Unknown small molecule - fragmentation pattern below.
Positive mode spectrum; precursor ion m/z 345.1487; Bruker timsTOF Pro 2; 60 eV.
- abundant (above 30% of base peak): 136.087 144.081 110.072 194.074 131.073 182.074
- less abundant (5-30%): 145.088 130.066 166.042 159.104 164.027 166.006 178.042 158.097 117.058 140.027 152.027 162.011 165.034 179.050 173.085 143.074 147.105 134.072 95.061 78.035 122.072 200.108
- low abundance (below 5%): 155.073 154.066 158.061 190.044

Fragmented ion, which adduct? [M+H]+
MONOISOTOPIC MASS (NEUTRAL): 344.1404
Which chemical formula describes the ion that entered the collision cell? C18H22ClN4O+
Any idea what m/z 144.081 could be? C10H10N+
Neutral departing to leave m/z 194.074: C7H9N3O
What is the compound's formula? C18H21ClN4O
RDBE: 10
Which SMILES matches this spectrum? Cc1nc2n(n1)CC(C(=O)N1CC(C)(C)c3ccc(Cl)cc31)CC2
